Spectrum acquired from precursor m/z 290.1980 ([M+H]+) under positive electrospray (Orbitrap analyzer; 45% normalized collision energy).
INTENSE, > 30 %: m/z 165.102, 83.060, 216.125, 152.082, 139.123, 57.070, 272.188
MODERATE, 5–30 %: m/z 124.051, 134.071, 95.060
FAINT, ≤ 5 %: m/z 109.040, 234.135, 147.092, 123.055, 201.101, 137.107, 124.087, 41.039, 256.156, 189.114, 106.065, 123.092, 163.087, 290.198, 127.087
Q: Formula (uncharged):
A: C15H23N5O
Q: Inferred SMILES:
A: C(C)(C)(C)c1cc(C(=O)Nc2n[nH]c(CC)c2C)n(C)n1
